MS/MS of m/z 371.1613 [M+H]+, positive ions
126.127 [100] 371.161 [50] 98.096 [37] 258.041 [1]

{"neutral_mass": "370.1537", "candidate_formulas": "C21H26N2S2 (+0.8 ppm), C20H28ClFOS (+1.8 ppm), C20H31ClS2 (-4.2 ppm); 44 CHNOPSFCl formulas within 5 ppm", "formula": "C21H26N2S2", "fragments": "126.127 C8H16N+, 98.096 C6H12N+", "groups": "tertiary amine; aniline nitrogen; thioether; benzene ring; piperidine", "smiles": "CSc1ccc2c(c1)N(CCC1CCCCN1C)c1ccccc1S2", "instrument": "Orbitrap ID-X", "collision_energy": "20% (normalized)"}
